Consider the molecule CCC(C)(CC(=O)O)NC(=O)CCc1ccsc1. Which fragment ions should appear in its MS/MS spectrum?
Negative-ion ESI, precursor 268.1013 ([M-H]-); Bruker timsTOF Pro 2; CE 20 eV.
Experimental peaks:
> 30 %: m/z 154.033 [C7H8NOS-]; 268.102 [C13H18NO3S-]; 130.088 [C6H12NO2-]
5–30 %: m/z 111.028 [C6H7S-]
Collision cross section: 165.2
